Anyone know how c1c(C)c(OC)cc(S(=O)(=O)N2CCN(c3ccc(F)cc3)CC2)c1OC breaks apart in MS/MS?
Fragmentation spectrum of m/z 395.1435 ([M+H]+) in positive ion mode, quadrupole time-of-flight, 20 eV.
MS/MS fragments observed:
(138.072 | 11) C8H9FN+; (151.076 | 2) C9H11O2+; (152.084 | 7); (179.099 | 34) C10H12FN2+; (180.107 | 92); (215.039 | 2) C9H11O4S+; (243.061 | 2); (395.144 | 100) C19H24FN2O4S+
